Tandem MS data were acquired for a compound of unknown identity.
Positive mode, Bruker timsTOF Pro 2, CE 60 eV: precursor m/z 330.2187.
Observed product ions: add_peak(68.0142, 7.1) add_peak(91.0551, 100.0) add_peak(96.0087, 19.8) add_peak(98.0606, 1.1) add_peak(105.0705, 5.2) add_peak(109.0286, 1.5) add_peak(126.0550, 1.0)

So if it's [M+H]+, the molecule itself is 330.2187 - 1.0073 = 329.2114 Da.
Even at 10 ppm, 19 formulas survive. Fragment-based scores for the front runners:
C16H28FN3O3 -0.1 ppm, 100%
C17H32NO3P -1.7 ppm, 100%
C19H27N3O2 +3.3 ppm, 100%
C16H31N3O2S -6.9 ppm, 100%
Tied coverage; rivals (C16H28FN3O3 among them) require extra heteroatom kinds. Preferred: C19H27N3O2, +3.3 ppm, RDBE 8.
Which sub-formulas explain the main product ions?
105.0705 C8H9+, loss of C11H19N3O2
96.0087 C4H2NO2+, loss of C15H26N2
91.0551 C7H7+, loss of C12H21N3O2; benzyl/tropylium
68.0142 C3H2NO+, loss of C16H26N2O
Annotation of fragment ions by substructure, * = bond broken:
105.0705 *CCc1ccccc1
96.0087 *C(=O)c1conc1*
91.0551 *Cc1ccccc1
68.0142 *c1conc1*
Compound: 3-(2-aminopropan-2-yl)-N-(1-phenylhexan-3-yl)-1,2-oxazole-4-carboxamide. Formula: C19H27N3O2. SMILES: CCCC(CCc1ccccc1)NC(=O)c1conc1C(C)(C)N.
